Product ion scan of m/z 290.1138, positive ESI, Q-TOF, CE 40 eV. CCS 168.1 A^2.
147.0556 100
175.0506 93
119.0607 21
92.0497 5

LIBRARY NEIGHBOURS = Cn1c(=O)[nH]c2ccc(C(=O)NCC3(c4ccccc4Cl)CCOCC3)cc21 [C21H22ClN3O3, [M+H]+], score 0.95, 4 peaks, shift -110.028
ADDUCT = [M+H]+
CANDIDATE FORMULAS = C14H15N3O4 (+0.9 ppm), C12H20NO5P (-4.8 ppm), C9H15F4N3O3 (+5.4 ppm), C8H17F2N3O6 (-7.0 ppm); 32 CHNOPSFCl formulas within 10 ppm
FORMULA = C14H15N3O4
NAME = (2S)-1-(3-methyl-2-oxo-2,3-dihydro-1H-1,3-benzodiazole-5-carbonyl)pyrrolidine-2-carboxylic acid
SMILES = Cn1c(=O)[nH]c2ccc(C(=O)N3CCCC3C(=O)O)cc21
